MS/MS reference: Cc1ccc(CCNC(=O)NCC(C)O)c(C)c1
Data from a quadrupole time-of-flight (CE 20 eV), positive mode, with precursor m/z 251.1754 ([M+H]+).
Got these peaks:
weak, below 5%: [150.128 [C10H16N+]]
medium, 5-30%: [233.166 [C14H21N2O+]; 176.108 [C11H14NO+]; 251.176 [C14H23N2O2+]]
strong, above 30% of base peak: [76.076 [C3H10NO+]; 133.102 [C10H13+]]
Ion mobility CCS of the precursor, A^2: 154.5
